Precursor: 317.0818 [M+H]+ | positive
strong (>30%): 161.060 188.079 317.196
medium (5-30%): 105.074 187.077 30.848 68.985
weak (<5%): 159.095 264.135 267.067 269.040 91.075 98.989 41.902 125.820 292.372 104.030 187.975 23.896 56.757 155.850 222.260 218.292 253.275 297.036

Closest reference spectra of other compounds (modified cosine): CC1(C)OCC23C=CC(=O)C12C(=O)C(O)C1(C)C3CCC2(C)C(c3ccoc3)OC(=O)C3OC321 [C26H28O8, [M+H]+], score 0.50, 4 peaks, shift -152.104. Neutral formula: C13H12N6O2S. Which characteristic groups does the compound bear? sulfonamide, benzene ring, pyridine. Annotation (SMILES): CN(c1cccnc1)S(=O)(=O)c1cccc(-n2cnnn2)c1. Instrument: Bruker timsTOF Pro 2. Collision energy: 20 eV. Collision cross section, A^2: 187.4.
